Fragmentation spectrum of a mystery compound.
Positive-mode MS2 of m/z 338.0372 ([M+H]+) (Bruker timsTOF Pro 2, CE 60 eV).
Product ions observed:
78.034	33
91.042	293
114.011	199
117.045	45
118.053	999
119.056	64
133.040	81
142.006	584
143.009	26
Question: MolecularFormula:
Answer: C14H12ClN3O3S
Question: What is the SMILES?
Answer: COc1ccc(NS(=O)(=O)c2c[nH]c3ncccc23)cc1Cl
